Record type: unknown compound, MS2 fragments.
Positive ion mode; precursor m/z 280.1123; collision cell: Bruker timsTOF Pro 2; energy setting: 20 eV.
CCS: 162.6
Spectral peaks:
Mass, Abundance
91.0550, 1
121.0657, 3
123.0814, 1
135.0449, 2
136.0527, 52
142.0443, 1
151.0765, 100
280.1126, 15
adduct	[M+H]+
neutral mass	279.1041
precursor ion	C13H18N3O2S+
fragments	151.0765 C9H11O2+
formula	C13H17N3O2S
rdbe	7
groups	methoxy, benzene ring
name	N-[(2,3-dimethoxyphenyl)methyl]-5-ethyl-1,3,4-thiadiazol-2-amine
smiles	CCc1nnc(NCc2cccc(OC)c2OC)s1
